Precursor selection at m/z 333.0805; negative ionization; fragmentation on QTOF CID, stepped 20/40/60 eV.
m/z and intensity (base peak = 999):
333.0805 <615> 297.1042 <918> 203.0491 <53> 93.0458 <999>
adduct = [M+Cl]-
neutral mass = 298.1100
formula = C12H18N4O3S
precursor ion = C12H18ClN4O3S-
fragments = 297.1042 C12H17N4O3S-, 203.0491 C7H11N2O3S-, 93.0458 C5H5N2-
groups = sulfonamide, urea, pyridine, piperidine
smiles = CS(=O)(=O)N1CCC(NC(=O)Nc2ccncc2)CC1
